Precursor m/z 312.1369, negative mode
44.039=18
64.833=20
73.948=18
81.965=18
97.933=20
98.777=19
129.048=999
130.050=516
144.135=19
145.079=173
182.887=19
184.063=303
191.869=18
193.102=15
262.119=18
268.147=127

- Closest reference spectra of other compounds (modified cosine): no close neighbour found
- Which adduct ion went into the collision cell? [M-H]-
- So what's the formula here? C17H19N3O3
- Neutral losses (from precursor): CO2 (carbon dioxide) to 268.147
- List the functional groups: carboxylic acid, amide, benzene ring, piperidine
- Proposed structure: C(CC(=O)O)C1CCCN(C(=O)c2ccc3nccnc3c2)C1
- MS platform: Bruker timsTOF Pro 2
- Collision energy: 40 eV
- CCS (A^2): 186.2
